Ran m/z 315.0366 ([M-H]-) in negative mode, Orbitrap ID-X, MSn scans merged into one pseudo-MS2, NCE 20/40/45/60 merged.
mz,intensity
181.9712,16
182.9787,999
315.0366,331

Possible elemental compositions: C9H12F4N4S2 (-0.2 ppm), C16H13ClN2OS (+0.5 ppm), C9H12F3N2O5P (+0.9 ppm), C14H6F6N2 (+1.1 ppm), C8H8F4N4O5 (+2.5 ppm); 38 CHNOPSFCl formulas within 5 ppm. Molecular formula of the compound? C16H13ClN2OS. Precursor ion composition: C16H12ClN2OS-. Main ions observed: 182.9787 C7H4ClN2S-. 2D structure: c1(Cl)ccc2nc(NC(=O)CCc3ccccc3)sc2c1. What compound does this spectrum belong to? N-(6-chloro-1,3-benzothiazol-2-yl)-3-phenylpropanamide.
